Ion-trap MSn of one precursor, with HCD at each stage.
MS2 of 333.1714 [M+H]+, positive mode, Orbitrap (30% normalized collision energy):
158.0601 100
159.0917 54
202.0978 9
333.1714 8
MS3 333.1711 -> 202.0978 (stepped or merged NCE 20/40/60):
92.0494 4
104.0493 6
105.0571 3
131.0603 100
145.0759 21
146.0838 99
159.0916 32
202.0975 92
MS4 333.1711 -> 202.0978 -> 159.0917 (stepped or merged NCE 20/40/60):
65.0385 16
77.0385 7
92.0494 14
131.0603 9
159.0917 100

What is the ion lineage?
C20H21N4O+ -(C9H9N)-> C11H12N3O+ -(CHNO)-> C10H11N2+
State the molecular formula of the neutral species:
C20H20N4O
Which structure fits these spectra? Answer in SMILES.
Cn1cc(C(=O)NCCc2nc3ccccc3n2C)c2ccccc21
